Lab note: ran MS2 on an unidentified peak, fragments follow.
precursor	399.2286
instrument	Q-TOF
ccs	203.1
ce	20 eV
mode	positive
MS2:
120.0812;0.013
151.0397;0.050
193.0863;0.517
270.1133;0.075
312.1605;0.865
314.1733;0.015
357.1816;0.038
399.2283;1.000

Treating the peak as [M+H]+ leaves a neutral of 399.2286 - 1.0073 = 398.2213 Da.
Only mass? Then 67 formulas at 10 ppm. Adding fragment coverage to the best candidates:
C16H30N8O2S +0.2 ppm, 99%
C23H30N2O4 +1.9 ppm, 100%
C21H32F2N2OS +2.5 ppm, 100%
C18H31ClN6O2 +4.1 ppm, 100%
Tied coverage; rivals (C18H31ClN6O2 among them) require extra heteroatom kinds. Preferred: C23H30N2O4, +1.9 ppm, RDBE 10.
Fragment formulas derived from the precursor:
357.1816 C20H25N2O4+, loss of propene (C3H6)
312.1605 C19H22NO3+, loss of morpholine (C4H9NO)
270.1133 C16H16NO3+, loss of C7H15NO
193.0863 C11H13O3+, loss of C12H18N2O
151.0397 C8H7O3+, loss of C15H24N2O
The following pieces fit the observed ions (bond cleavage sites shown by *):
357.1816 *Oc1cc(OC)ccc1C(=O)Nc1cc(CN2CCOCC2)ccc1C
312.1605 *Cc1ccc(C)c(NC(=O)c2ccc(OC)cc2OC(C)C)c1
270.1133 *Cc1ccc(C)c(NC(=O)c2ccc(OC)cc2O*)c1
193.0863 *C(=O)c1ccc(OC)cc1OC(C)C
Answer: 4-methoxy-N-{2-methyl-5-[(morpholin-4-yl)methyl]phenyl}-2-(propan-2-yloxy)benzamide; C23H30N2O4; COc1ccc(C(=O)Nc2cc(CN3CCOCC3)ccc2C)c(OC(C)C)c1
